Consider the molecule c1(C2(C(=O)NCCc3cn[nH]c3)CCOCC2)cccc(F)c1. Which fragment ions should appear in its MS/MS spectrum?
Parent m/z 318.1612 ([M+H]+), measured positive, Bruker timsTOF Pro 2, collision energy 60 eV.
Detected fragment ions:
149.077 19 C10H10F+
146.053 23 C10H7F+
135.061 10 C9H8F+
134.054 10 C9H7F+
133.046 8 C9H6F+
121.046 15 C8H6F+
109.045 100 C7H6F+
103.055 11
